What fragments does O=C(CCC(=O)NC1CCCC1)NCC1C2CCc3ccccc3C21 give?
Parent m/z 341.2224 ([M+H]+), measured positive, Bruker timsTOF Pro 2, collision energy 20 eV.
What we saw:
{"mz_array": [100.0397,129.0705,157.1018,168.1024,174.1280,256.1337,341.2226],
 "intensity_array": [0.178,0.105,0.499,1.000,0.053,0.568,0.151],
 "label": ["C4H6NO2+","C10H9+","C12H13+","C9H14NO2+","C12H16N+","C16H18NO2+","C21H29N2O2+"]}
CCS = 198.7
